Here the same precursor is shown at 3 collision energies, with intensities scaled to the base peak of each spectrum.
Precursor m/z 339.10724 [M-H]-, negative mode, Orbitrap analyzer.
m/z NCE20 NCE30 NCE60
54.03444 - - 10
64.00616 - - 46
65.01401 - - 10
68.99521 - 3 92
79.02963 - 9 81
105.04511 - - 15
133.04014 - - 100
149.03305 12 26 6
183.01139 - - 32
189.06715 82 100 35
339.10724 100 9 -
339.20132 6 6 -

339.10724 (C15H14F3N4O2-) is most intense at low collision energy but is overtaken by 133.04014 (C7H5N2O-) at high collision energy.
Assign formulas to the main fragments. 189.06715 C10H9N2O2-; 149.03305 C5H4F3N2-; 133.04014 C7H5N2O-; 105.04511 C6H5N2-; 79.02963 C4H3N2-; 68.99521 CF3-. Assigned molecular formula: C15H15F3N4O2. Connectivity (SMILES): CCC(=O)Nc1ccc(NC(=O)c2cc(C(F)(F)F)nn2C)cc1.
